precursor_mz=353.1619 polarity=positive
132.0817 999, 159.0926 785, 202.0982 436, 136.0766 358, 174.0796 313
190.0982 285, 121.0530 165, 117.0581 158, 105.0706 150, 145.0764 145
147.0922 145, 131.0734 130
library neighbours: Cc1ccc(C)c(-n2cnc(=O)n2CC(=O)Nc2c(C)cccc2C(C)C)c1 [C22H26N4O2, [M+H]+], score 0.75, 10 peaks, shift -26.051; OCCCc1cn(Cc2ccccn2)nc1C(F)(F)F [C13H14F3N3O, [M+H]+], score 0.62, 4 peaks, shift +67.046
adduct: [M+H]+
neutral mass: 352.1535
formula: C19H20N4O3
fragments: 202.0982 C11H12N3O+, 190.0982 C10H12N3O+, 136.0766 C8H10NO+, 117.0581 C8H7N+, 105.0706 C8H9+
groups: amide; methoxy; benzene ring
smiles: COc1ccccc1NC(=O)Cn1c(=O)ncn1-c1cc(C)ccc1C
name: 2-[2-(2,5-dimethylphenyl)-5-oxo-2,5-dihydro-1H-1,2,4-triazol-1-yl]-N-(2-methoxyphenyl)acetamide
instrument: Bruker timsTOF Pro 2
collision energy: 40 eV
ccs: 193.6
